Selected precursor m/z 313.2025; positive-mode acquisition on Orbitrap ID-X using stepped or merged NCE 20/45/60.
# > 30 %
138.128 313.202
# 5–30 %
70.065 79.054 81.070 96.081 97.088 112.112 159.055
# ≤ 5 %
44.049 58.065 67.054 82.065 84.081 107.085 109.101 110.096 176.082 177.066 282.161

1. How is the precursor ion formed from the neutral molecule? [M+H]+
2. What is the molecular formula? C18H24N4O
3. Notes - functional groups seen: amide, tertiary amine, benzene ring, piperidine, pyrazole
4. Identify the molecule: granisetron
5. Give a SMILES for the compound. CN1C2CCCC1CC(NC(=O)c1nn(C)c3ccccc13)C2
